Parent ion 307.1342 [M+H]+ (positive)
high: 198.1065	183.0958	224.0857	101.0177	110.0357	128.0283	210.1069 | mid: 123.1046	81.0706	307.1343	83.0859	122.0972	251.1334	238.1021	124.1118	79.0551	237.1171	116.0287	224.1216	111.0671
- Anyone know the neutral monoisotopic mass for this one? 306.1263
- Which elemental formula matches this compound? C13H18N6OS
- Parent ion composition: C13H19N6OS+
- Assign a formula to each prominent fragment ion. 224.0857 C10H14N3OS+; 198.1065 C9H16N3S+; 183.0958 C9H15N2S+
- What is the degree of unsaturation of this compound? 8
- Which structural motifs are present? amide
- Structural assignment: Cc1n[nH]nc1C(=O)Nc1nnc(CC2CCCCC2)s1
- MS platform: Bruker timsTOF Pro 2
- CE: 40 eV
- CCS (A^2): 177.7
